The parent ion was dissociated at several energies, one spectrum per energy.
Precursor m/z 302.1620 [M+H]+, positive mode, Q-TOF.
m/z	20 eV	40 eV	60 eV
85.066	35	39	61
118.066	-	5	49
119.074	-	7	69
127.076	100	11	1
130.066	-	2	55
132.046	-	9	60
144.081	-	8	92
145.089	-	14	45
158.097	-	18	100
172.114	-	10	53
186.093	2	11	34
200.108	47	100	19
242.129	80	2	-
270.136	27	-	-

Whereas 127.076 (C7H11O2+) is the most intense fragment under gentle conditions, 158.097 (C11H12N+) prevails under harsh ones.
FRAGMENTS	270.136 C14H16N5O+, 200.108 C13H14NO+, 186.093 C12H12NO+, 172.114 C12H14N+, 158.097 C11H12N+, 145.089 C10H11N+, 144.081 C10H10N+, 132.046 C8H6NO+
FORMULA	C15H19N5O2
SMILES	COCCC1(C(=O)Nc2ccc(Cc3nnn[nH]3)cc2)CC1
